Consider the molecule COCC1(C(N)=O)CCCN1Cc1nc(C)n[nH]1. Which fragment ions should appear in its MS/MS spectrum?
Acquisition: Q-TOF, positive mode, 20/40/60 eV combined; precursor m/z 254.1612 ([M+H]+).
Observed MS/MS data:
70.065=4, 80.050=3, 82.065=5, 84.055=2, 94.066=5, 96.056=11, 98.060=46, 113.084=18, 114.091=9, 126.091=3, 136.087=8, 177.114=17, 179.129=3, 205.109=6, 209.140=100, 222.136=7, 254.161=9
CCS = 156.1
